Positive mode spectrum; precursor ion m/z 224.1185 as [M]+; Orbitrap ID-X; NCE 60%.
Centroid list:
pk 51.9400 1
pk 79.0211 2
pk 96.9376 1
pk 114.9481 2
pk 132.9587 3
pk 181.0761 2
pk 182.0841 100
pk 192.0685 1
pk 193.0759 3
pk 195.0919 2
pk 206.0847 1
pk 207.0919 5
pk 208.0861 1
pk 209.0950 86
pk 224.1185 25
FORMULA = C14H14N3+
SMILES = C[n+]1c2cc(N)ccc2cc2ccc(N)cc21
NAME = 3,6-Diamino-10-methylacridinium
